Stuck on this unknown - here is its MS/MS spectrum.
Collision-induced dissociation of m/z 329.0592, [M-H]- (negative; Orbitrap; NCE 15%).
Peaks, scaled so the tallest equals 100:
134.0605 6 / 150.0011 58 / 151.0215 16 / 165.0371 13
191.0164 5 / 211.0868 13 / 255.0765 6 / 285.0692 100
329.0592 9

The [M-H]- assignment implies a neutral mass of 329.0592 + 1.0073 = 330.0665 Da.
Candidates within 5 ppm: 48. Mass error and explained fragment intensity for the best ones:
C13H18ClF3O2S -1.0 ppm, 62%
C16H14N2O4S -2.9 ppm, 100%
C10H13F3N2O7 -3.1 ppm, 78%
C8H16ClFN6O3S -3.8 ppm, 73%
Result: C16H14N2O4S explains the most MS/MS signal at -2.9 ppm, RDBE 11.
Peak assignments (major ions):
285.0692 C15H13N2O2S-, loss of carbon dioxide (CO2)
191.0164 C10H7O2S-, loss of C6H6N2O2
151.0215 C8H7OS-, loss of C8H6N2O3
150.0011 C7H4NOS-, loss of C9H9NO3
134.0605 C8H8NO-, loss of C8H5NO3S
Substructure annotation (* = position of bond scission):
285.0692 *c1cccnc1SCC(=O)Nc1ccc(C(C)=O)cc1
134.0605 *Nc1ccc(C(C)=O)cc1
The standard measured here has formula C16H14N2O4S and structure CC(=O)c1ccc(NC(=O)CSc2ncccc2C(=O)O)cc1.
